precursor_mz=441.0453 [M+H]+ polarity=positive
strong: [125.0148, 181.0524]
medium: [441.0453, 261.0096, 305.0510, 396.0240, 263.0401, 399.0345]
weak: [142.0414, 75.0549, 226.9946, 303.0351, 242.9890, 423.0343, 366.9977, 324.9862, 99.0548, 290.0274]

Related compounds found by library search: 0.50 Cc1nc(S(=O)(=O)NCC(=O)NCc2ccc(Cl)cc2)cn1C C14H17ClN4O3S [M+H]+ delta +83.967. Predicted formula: C17H17ClN4O4S2. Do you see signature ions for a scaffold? 125.0148 = chlorobenzyl. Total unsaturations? 11. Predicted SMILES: C(=O)(CNS(=O)(=O)c1cc(-c2noc(C)n2)sc1C)NCc1ccccc1Cl. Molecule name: N-[(2-CHLOROPHENYL)METHYL]-2-[2-METHYL-5-(5-METHYL-1,2,4-OXADIAZOL-3-YL)THIOPHENE-3-SULFONAMIDO]ACETAMIDE. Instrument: Orbitrap ID-X. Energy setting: NCE 15%.
